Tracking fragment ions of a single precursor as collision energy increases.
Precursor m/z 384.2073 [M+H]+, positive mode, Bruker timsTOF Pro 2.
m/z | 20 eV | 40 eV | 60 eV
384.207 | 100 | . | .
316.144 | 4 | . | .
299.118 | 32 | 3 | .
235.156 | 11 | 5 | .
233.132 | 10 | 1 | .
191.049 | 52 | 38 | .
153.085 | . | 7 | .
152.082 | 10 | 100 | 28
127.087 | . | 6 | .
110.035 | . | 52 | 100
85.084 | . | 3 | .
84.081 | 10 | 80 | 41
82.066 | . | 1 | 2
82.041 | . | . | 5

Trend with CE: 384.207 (C17H30N5O3S+) dominant early, 110.035 (C4H4N3O+) dominant late.
formula: C17H29N5O3S
smiles: CCCn1cc(NC(=O)N2CCCC(S(=O)(=O)NC3CCCC3)C2)cn1
